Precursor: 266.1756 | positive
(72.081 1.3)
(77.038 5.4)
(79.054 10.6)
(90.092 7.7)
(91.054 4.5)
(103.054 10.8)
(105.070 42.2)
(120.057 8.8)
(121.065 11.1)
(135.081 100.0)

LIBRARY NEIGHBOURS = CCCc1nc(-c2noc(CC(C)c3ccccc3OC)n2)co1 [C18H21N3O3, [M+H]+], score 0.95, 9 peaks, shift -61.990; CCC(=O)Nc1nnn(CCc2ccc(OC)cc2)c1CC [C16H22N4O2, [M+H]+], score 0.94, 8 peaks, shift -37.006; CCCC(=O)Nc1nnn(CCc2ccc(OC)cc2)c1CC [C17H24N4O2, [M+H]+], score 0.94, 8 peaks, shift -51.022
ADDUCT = [M+H]+
NEUTRAL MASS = 265.1678
FORMULA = C15H23NO3
DIAGNOSTIC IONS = 91.054 = benzyl/tropylium, 77.038 = phenyl
SMILES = CCC(CO)NC(=O)CC(C)c1cccc(OC)c1
INSTRUMENT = Bruker timsTOF Pro 2
COLLISION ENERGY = 40 eV
CCS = 158.9
